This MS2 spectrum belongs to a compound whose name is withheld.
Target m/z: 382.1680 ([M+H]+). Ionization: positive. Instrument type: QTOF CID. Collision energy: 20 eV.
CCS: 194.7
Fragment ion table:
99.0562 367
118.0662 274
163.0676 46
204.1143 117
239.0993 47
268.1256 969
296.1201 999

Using [M+H]+, the arithmetic 382.1680 - 1.0073 gives 381.1607 Da for M.
Of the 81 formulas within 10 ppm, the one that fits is C20H20FN5O2 (+1.6 ppm, RDBE 13).
The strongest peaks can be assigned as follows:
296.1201 C17H15FN3O+, loss of C3H6N2O
268.1256 C16H15FN3+, loss of C4H6N2O2
163.0676 C9H8FN2+, loss of C11H13N3O2
99.0562 C4H7N2O+, loss of C16H14FN3O
Substructure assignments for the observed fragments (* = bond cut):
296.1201 *Cc1ccccc1NCc1nc(-c2ccc(F)c(C)c2)no1
99.0562 *CN1CCNC1=O
Formula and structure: C20H20FN5O2; Cc1cc(-c2noc(CNc3ccccc3CN3CCNC3=O)n2)ccc1F
